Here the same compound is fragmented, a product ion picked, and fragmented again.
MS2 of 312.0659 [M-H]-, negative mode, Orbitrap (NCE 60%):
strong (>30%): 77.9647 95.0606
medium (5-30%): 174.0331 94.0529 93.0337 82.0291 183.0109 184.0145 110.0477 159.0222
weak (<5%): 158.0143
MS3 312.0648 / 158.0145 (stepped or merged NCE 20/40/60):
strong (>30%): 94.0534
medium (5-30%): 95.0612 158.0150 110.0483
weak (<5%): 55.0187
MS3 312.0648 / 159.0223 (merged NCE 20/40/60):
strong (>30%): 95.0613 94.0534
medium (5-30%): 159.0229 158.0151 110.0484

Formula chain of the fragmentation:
C12H14N3O5S-, minus C7H8NO3 gives C5H6N2O2S-
C12H14N3O5S-, minus C7H7NO3 gives C5H7N2O2S-
Q: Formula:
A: C12H15N3O5S
Q: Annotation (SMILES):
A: o1c(CNS(=O)(=O)c2c(C)n[nH]c2C)cc(C(=O)O)c1C
